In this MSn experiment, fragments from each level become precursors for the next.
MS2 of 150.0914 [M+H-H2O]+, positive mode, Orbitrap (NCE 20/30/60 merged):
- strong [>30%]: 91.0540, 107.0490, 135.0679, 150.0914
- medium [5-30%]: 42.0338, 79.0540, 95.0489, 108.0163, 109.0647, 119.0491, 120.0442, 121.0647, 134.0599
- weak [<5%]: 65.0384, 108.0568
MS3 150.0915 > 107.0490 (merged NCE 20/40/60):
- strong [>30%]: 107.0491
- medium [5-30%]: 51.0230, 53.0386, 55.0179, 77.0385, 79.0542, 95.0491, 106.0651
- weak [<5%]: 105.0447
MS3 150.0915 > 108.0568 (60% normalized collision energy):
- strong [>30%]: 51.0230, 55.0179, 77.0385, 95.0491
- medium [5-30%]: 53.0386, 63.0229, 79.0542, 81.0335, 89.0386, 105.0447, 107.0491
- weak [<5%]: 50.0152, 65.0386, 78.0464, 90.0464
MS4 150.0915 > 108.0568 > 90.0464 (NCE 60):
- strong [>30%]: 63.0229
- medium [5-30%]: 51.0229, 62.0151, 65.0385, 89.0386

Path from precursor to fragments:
C9H12NO+ -(C2H5N)-> C7H7O+
C9H12NO+ -(C2H4N)-> C7H8O+ -(H2O)-> C7H6+
formula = C9H13NO2
np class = Alkaloids > Tyrosine alkaloids > Phenylethylamines
smiles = CNCC(O)c1ccc(O)cc1
name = (-)-Synephrine
